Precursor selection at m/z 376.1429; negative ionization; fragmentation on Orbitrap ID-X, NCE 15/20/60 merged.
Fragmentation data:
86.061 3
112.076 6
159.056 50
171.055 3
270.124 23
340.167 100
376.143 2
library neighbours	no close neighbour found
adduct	[M+Cl]-
neutral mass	341.1739
formula	C19H23N3O3
fragments	340.167 C19H22N3O3-, 270.124 C15H16N3O2-, 159.056 C9H7N2O-, 112.076 C6H10NO-
rdbe	10
smiles	CCCC(=O)N1CCCC(C(=O)Nc2cccc3c(=O)[nH]ccc23)C1
